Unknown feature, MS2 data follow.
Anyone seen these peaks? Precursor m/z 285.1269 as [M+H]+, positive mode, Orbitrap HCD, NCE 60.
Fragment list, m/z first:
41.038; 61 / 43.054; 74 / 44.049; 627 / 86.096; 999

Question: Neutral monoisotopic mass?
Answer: 284.1195
Question: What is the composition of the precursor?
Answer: C13H21N2O3S+
Question: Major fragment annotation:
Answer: 86.096 C5H12N+; 44.049 C2H6N+; 43.054 C3H7+
Question: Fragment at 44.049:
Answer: C2H6N+
Question: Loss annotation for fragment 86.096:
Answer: C8H9NO3S
Question: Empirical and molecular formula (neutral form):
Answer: C13H20N2O3S
Question: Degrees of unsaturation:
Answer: 5
Question: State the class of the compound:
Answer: Thiophene carboxylic acids and derivatives
Question: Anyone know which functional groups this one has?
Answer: ester, amide, methoxy, secondary amine, thiophene
Question: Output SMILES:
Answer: O=C(Nc1c(C)csc1C(=O)OC)C(C)NCCC
Question: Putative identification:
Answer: Articaine
